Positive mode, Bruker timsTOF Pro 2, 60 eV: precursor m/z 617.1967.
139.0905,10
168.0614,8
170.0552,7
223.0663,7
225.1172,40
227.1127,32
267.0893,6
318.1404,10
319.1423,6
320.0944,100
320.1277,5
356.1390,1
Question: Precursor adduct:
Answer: [2M+Na]+
Question: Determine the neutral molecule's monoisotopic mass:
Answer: 297.1035
Question: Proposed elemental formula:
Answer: C14H19NO4S
Question: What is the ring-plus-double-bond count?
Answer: 6
Question: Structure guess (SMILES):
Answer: COC(=O)c1ccc(C(=O)NC2CCCCC2OC)s1
